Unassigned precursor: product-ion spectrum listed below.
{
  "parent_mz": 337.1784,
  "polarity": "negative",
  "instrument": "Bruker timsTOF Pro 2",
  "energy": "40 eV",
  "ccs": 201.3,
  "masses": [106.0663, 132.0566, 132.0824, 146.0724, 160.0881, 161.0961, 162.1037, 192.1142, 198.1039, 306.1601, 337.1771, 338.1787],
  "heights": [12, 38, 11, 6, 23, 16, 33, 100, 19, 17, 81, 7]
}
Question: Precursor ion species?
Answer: [M-H]-
Question: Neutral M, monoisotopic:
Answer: 338.1855
Question: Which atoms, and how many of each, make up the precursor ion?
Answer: C18H21N6O-
Question: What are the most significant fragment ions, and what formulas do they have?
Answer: 192.1142 C10H14N3O-; 162.1037 C9H12N3-; 132.0566 C7H6N3-
Question: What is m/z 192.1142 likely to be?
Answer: C10H14N3O-
Question: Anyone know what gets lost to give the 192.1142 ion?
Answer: C8H7N3
Question: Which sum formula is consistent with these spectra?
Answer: C18H22N6O
Question: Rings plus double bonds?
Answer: 11
Question: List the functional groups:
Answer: methoxy, nitrile, pyridine, pyrrolidine
Question: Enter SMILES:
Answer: COCc1n[nH]c(C2CN(c3ccc(C#N)c(C)n3)CC2C2CC2)n1
